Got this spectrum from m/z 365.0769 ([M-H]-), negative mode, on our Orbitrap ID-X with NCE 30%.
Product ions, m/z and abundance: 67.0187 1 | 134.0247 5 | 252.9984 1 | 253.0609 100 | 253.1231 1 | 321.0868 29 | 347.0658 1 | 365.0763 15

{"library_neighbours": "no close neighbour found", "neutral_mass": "366.0852", "formula": "C19H14N2O6", "fragments": "321.0868 C18H13N2O4-, 253.0609 C14H9N2O3-, 134.0247 C7H4NO2-", "smiles": "O=C(Nc1ccc(O)c(C(=O)O)c1)c1cccc(NC(=O)c2ccco2)c1"}
